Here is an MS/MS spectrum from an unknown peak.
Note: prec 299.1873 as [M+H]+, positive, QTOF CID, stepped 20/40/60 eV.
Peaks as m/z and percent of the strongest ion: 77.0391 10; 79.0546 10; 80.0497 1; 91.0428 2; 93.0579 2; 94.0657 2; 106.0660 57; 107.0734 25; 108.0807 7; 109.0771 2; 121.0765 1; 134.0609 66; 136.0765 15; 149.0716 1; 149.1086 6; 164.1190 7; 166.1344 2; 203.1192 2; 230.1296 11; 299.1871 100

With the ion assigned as [M+H]+, the free molecule has mass 299.1873 - 1.0073 = 298.1800.
Accurate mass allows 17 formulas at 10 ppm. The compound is C17H22N4O (+2.2 ppm, 9 rings plus double bonds).
Explained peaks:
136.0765 C8H10NO+, loss of C9H13N3
134.0609 C8H8NO+, loss of C9H15N3
107.0734 C7H9N+, loss of C10H14N3O
106.0660 C7H8N+, loss of C10H15N3O
77.0391 C6H5+, loss of C11H18N4O
Fragment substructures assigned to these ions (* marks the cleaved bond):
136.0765 *C(=O)c1ccc(C)nc1C
134.0609 *C(=O)c1ccc(C)nc1C
107.0734 *c1ccc(C)nc1C
106.0660 *c1ccc(C)nc1C
Formula C17H22N4O - structure Cc1ccc(C(=O)N2CCCC2c2c(C)n[nH]c2C)c(C)n1.
